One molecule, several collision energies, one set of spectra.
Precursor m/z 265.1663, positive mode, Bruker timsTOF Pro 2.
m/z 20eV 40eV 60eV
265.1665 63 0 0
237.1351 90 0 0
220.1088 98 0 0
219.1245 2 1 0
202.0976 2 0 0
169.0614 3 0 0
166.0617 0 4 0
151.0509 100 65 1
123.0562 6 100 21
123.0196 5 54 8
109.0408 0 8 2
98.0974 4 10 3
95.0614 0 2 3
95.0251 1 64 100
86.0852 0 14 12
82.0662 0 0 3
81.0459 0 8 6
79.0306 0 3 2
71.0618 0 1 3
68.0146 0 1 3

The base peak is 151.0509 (C7H7N2O2+) when the collision energy is low and 95.0251 (C4H3N2O+) when it is high.
- State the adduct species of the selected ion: [M+H]+
- Can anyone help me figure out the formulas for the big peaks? 237.1351 C11H17N4O2+; 220.1088 C11H14N3O2+; 151.0509 C7H7N2O2+; 123.0562 C6H7N2O+; 123.0196 C5H3N2O2+; 98.0974 C6H12N+; 95.0251 C4H3N2O+; 86.0852 C4H10N2+
- Provide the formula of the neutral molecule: C13H20N4O2
- Best-matching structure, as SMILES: CCOc1cnc(C(=O)N2CCC(N(C)C)C2)cn1
